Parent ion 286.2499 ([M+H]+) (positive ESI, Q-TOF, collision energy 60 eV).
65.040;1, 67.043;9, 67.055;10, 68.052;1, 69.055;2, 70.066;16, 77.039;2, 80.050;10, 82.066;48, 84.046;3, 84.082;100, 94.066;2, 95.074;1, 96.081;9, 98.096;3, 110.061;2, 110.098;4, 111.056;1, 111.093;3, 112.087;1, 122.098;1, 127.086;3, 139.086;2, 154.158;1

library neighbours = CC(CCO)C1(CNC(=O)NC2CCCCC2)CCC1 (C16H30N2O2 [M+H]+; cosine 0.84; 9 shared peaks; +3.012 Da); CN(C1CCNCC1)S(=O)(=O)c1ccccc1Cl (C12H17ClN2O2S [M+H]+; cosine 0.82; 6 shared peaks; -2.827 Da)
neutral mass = 285.2416
candidate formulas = C15H31N3O2 (+3.5 ppm)
formula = C15H31N3O2
precursor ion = C15H32N3O2+
fragments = 110.098 C7H12N+; 96.081 C6H10N+; 84.082 C5H10N+; 82.066 C5H8N+; 80.050 C5H6N+; 70.066 C4H8N+; 67.055 C5H7+; 67.043 C4H5N+
diagnostic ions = 84.082 = tetrahydropyridinium (piperidine type)
groups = alcohol, secondary amine, urea, piperidine
smiles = CCNC(=O)N1CCC(NCC(C)(O)C(C)CC)CC1
